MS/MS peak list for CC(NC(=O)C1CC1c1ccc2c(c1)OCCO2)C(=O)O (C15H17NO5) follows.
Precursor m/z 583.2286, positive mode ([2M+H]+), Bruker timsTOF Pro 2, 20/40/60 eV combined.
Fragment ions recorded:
203.0701[100.0] [C12H11O3+] 292.1186[71.0] [C15H18NO5+] 175.0760[10.2] [C11H11O2+] 233.0832[5.8] [C13H13O4+] 246.1148[5.0] [C14H16NO3+] 159.0433[4.9] [C10H7O2+] 80.0490[4.5] [C5H6N+] 163.0760[4.4] [C10H11O2+] 204.0775[4.2] [C12H12O3+]
CCS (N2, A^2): 228.5
